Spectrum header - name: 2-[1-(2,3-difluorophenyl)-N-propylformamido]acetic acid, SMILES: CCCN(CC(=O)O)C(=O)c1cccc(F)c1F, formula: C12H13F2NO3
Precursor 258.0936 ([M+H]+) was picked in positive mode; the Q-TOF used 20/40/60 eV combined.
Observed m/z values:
m=113.0204 h=372 C6H3F2+;
m=141.0162 h=999 C7H3F2O+;
m=212.0889 h=41 C11H12F2NO+
CCS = 149.8
